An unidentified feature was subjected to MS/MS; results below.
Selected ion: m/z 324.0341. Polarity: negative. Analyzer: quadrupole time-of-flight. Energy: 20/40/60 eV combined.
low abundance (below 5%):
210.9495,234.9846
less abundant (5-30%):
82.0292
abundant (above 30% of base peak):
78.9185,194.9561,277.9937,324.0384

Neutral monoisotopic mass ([M-H]-): 324.0341 + 1.0073 = 325.0414 Da
Elemental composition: C13H16BrN3O2, -3.7 ppm, RDBE 7.
Here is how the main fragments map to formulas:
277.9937 C11H9BrN3O-, loss of C2H6O
210.9495 C7H4BrN2O-, loss of C6H11NO
194.9561 C7H4BrN2-, loss of C6H11NO2
82.0292 C4H4NO-, loss of C9H11BrN2O
78.9185 Br-, loss of C13H15N3O2; bromide
Spectrum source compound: CCNc1ccc(Br)cc1NC(=O)C1CCC(=O)N1, C13H16BrN3O2.
